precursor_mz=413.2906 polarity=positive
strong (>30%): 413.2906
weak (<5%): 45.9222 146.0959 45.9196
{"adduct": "[M+H]+", "candidate_formulas": "C24H44OS2 (-0.1 ppm), C19H37ClN8 (+0.9 ppm), C24H36N4O2 (-1.2 ppm), C16H38ClFN8O (-1.9 ppm), C21H42F2O3S (+2.5 ppm); 21 CHNOPSFCl formulas within 5 ppm", "formula": "C24H36N4O2", "smiles": "CCN1CCN(C(=O)CC2CCN(C(=O)C3(c4cccnc4)CCCC3)CC2)CC1", "instrument": "Orbitrap ID-X", "collision_energy": "NCE 15"}
